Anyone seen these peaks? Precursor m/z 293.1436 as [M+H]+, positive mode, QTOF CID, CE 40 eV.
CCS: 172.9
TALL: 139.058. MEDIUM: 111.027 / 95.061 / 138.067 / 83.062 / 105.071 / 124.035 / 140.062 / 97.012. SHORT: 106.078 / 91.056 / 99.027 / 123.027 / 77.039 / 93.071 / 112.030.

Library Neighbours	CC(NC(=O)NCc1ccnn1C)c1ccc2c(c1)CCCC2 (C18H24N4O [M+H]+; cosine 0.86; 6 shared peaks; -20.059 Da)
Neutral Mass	292.1358
Formula	C14H20N4OS
Fragments	139.058 C8H11S+, 138.067 C6H8N3O+, 111.027 C6H7S+, 95.061 C5H7N2+, 83.062 C4H7N2+
Rdbe	7
Smiles	Cc1cc(C(C)NC(=O)NCc2c[nH]nc2C)c(C)s1
Name	1-[1-(2,5-dimethylthiophen-3-yl)ethyl]-3-[(3-methyl-1H-pyrazol-4-yl)methyl]urea
